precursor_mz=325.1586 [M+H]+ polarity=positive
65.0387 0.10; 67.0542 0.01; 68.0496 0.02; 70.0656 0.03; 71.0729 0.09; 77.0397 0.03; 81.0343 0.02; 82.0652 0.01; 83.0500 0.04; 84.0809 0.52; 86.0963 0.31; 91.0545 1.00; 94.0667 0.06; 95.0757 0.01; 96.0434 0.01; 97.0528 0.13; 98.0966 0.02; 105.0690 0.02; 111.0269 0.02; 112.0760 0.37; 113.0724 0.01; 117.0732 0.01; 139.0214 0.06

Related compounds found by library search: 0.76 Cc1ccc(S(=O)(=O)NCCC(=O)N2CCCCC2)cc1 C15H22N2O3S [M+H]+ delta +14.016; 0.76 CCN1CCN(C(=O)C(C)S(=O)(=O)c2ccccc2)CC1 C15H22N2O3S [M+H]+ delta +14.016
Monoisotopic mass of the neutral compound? 324.1508
Write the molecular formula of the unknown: C16H24N2O3S
Peak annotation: 139.0214 C7H7OS+; 112.0760 C6H10NO+; 97.0528 C5H7NO+; 91.0545 C7H7+; 86.0963 C5H12N+; 84.0809 C5H10N+; 71.0729 C4H9N+; 65.0387 C5H5+
What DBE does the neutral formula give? 6
Connectivity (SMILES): C=C(C)CN(C)C(=O)NC(C)CS(=O)(=O)c1ccc(C)cc1
Which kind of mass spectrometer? Bruker timsTOF Pro 2
CE: 60 eV
Collision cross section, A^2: 174.3
